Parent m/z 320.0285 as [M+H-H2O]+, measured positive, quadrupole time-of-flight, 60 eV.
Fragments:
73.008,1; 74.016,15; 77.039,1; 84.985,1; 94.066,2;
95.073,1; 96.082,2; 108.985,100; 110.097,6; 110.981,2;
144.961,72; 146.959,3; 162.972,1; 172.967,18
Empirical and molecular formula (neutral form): C13H17Cl2NO3S
What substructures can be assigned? alcohol, sulfonamide, benzene ring, pyrrolidine, aryl chloride
SMILES: CC(C)(O)C1CCCN1S(=O)(=O)c1ccc(Cl)c(Cl)c1
Identity: 2-[1-(3,4-dichlorobenzenesulfonyl)pyrrolidin-2-yl]propan-2-ol
